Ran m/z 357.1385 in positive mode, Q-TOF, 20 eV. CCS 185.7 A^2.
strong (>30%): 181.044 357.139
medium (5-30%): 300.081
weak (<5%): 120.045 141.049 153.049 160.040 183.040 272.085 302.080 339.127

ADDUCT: [M+H]+
PRECURSOR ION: C18H21N4O2S+
FORMULA: C18H20N4O2S
SMILES: O=C(CSc1nccn1C1CC1)Nc1cccc(C(=O)NC2CC2)c1
NAME: N-cyclopropyl-3-{2-[(1-cyclopropyl-1H-imidazol-2-yl)sulfanyl]acetamido}benzamide
